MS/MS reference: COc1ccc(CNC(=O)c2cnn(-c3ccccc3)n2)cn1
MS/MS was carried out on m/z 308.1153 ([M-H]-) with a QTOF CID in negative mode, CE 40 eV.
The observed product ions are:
92.0505=46
117.0457=100
117.0519=16
